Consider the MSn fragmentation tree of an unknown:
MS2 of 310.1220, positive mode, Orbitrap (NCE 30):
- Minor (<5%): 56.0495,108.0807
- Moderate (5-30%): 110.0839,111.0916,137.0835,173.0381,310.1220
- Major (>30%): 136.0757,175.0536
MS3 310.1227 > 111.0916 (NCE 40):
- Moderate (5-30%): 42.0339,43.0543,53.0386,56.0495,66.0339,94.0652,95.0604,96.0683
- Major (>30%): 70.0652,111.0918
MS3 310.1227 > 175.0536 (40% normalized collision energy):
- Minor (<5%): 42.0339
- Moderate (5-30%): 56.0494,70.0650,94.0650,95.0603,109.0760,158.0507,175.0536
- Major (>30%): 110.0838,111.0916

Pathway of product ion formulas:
C14H20N3O3S+ -(C8H9NO3S)-> C6H11N2+
C14H20N3O3S+ -(C8H9NO)-> C6H11N2O2S+
1. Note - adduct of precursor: [M+H]+
2. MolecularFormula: C14H19N3O3S
3. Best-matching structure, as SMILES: c1(C)c(S(=O)(=O)Nc2cc(CC)ccc2O)c(C)nn1C
